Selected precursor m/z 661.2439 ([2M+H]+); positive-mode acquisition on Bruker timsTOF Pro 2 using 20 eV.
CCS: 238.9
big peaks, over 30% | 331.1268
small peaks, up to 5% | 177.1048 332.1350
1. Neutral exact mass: 330.1180
2. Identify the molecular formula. C18H16F2N2O2
3. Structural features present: amide; lactam; benzene ring; aryl fluoride
4. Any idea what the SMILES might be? CN1C(=O)CCN(C(=O)Cc2cccc(F)c2F)c2ccccc21
5. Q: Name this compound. 5-[2-(2,3-difluorophenyl)acetyl]-1-methyl-2,3,4,5-tetrahydro-1H-1,5-benzodiazepin-2-one
